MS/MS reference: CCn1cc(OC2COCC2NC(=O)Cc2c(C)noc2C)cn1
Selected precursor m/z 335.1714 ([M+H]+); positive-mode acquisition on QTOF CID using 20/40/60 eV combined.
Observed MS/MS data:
s [>30%] at m/z 335.1723 [C16H23N4O4+]	181.0976 [C9H13N2O2+].
m [5-30%] at m/z 198.1243 [C9H16N3O2+]	163.0873 [C9H11N2O+]	155.0830 [C7H11N2O2+]	125.0717 [C6H9N2O+]	113.0717 [C5H9N2O+]	110.0608 [C6H8NO+]	68.0504 [C4H6N+].
w [<5%] at m/z 317.1614 [C16H21N4O3+]	180.1139 [C9H14N3O+]	154.0981 [C7H12N3O+]	153.1027 [C8H13N2O+]	153.0666 [C7H9N2O2+]	151.0871 [C8H11N2O+]	135.0566 [C7H7N2O+]	97.0405 [C4H5N2O+]	86.0609 [C4H8NO+]	85.0404 [C3H5N2O+]	82.0659 [C5H8N+].
Ion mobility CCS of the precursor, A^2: 171.2
